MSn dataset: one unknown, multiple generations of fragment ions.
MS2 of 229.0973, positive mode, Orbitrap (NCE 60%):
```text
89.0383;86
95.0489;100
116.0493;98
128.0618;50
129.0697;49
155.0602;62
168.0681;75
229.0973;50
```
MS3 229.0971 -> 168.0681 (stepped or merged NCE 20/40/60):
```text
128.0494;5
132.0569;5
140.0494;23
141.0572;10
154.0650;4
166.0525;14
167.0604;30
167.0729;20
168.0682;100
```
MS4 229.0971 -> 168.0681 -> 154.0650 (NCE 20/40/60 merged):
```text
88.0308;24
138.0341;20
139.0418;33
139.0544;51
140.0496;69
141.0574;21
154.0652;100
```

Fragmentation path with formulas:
C13H13N2O2+ -(C2H5O2)-> C11H8N2+ -(N)-> C11H8N+
Adduct: [M+H]+
Formula: C13H12N2O2
Smiles: O=C(O)c1cc(C2CC2)nn1-c1ccccc1
